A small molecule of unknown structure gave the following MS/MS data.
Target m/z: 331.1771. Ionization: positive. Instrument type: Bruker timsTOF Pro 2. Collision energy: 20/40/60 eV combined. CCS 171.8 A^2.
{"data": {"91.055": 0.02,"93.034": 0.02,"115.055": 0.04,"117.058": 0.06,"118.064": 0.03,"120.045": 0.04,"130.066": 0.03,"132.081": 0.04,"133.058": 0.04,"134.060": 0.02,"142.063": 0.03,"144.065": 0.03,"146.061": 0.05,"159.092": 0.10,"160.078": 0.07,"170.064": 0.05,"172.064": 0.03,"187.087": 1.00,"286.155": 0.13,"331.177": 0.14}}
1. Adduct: [M+H]+
2. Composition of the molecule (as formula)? C17H22N4O3
3. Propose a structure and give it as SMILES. COc1ccccc1-n1nccc1CN1CC(OC)CC1C(N)=O
